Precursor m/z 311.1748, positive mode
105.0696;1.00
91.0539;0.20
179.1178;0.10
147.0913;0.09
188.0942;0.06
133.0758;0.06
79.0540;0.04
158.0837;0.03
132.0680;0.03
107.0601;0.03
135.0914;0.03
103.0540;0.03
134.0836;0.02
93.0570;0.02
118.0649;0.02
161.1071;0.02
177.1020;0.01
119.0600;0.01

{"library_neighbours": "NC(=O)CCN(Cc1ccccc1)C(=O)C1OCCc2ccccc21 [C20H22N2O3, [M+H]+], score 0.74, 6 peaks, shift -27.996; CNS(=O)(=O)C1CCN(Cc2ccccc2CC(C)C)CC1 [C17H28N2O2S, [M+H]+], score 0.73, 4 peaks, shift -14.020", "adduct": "[M+H]+", "neutral_mass": "310.1681", "formula": "C19H22N2O2", "fragments": "188.0942 C11H12N2O+, 179.1178 C10H15N2O+, 158.0837 C10H10N2+, 147.0913 C9H11N2+, 133.0758 C8H9N2+, 105.0696 C8H9+, 91.0539 C7H7+, 79.0540 C6H7+", "smiles": "O=C(CCc1ccccc1)Nc1ccccc1N1CCOCC1", "instrument": "Orbitrap ID-X", "collision_energy": "NCE 60%"}
